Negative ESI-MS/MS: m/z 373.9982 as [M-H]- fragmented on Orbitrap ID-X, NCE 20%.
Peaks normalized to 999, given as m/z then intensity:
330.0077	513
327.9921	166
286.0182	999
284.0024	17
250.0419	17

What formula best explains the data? C18H11Cl2NO4. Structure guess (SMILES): O=C(O)C(=Cc1c(C(=O)O)[nH]c2cc(Cl)cc(Cl)c12)c1ccccc1.
